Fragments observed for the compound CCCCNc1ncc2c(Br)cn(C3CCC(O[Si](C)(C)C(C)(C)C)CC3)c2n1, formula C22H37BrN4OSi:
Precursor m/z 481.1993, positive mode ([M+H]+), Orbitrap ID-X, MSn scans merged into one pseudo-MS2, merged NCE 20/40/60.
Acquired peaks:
dominant (30-100%): m/z 107.0476	134.0585	212.9769	269.0396	481.1988
intermediate (5-30%): m/z 53.0259	80.0368	81.0695	91.0570
minor (0-5%): m/z 57.0697	73.0466	79.0539	93.0446	117.0320	133.1039	213.9611
